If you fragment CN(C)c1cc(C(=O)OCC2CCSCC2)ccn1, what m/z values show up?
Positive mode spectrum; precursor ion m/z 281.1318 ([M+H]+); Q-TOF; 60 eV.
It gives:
167.0827 (27); 124.0396 (37);
123.0922 (41); 123.0321 (20);
115.0582 (1000); 108.0686 (32);
87.0269 (49); 81.0704 (128);
79.0550 (48); 73.0114 (22)
CCS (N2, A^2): 173.1
